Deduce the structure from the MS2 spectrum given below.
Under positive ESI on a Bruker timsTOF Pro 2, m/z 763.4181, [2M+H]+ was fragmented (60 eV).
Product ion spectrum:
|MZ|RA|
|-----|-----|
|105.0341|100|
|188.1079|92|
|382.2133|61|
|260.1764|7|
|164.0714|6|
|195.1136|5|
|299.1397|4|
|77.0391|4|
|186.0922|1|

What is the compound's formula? C22H27N3O3. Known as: N-(1-benzoylpiperidin-4-yl)-2-hydroxy-N-methyl-6-(propan-2-yl)pyridine-4-carboxamide. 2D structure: CC(C)c1cc(C(=O)N(C)C2CCN(C(=O)c3ccccc3)CC2)cc(O)n1.
